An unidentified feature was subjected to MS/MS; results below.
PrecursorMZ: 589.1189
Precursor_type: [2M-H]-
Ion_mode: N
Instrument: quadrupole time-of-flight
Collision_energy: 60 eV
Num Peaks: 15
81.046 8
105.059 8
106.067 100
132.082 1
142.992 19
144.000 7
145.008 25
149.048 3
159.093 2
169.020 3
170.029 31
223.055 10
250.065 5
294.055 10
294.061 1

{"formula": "C12H13N3O4S", "smiles": "Cc1ccc(NS(=O)(=O)c2cnn(C)c2)cc1C(=O)O"}
